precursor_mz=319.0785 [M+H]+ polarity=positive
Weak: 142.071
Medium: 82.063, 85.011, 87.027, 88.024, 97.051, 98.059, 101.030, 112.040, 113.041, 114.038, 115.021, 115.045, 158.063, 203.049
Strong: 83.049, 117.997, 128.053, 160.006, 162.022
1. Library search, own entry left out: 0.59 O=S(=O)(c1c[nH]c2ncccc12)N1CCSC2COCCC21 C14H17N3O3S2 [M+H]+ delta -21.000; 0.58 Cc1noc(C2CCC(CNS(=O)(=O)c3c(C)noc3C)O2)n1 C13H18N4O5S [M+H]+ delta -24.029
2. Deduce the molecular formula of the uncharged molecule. C12H18N2O4S2
3. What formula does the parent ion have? C12H19N2O4S2+
4. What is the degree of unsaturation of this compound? 5
5. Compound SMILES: Cc1noc(C)c1S(=O)(=O)N1CCSC2COCCC21
6. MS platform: Bruker timsTOF Pro 2
7. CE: 40 eV
8. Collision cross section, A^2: 169.5
